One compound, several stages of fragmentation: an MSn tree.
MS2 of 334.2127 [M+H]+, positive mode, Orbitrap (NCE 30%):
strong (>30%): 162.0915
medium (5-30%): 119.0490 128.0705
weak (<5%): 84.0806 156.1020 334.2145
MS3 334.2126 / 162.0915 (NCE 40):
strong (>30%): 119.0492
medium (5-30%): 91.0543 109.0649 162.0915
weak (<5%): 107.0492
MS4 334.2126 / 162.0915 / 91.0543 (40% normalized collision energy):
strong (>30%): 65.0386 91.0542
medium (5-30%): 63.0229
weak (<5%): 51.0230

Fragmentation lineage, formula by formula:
C18H28N3O3+, minus C8H16N2O2 gives C10H12NO+, minus C3H5NO gives C7H7+
Question: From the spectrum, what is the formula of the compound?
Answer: C18H27N3O3
Question: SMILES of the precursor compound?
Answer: CCOC(=O)N1CCC(NCCNC(=O)c2ccccc2C)CC1
